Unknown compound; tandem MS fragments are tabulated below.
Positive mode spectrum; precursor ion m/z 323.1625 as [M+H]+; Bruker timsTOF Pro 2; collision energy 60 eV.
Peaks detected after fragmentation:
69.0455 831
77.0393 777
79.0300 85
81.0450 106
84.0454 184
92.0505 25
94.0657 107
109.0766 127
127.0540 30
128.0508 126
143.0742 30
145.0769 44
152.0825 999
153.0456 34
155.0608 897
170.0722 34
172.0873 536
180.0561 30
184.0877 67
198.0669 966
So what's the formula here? C17H18N6O
Resolved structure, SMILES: O=C(NCCCn1ccnc1)Nc1ccc(-c2ccccc2)nn1
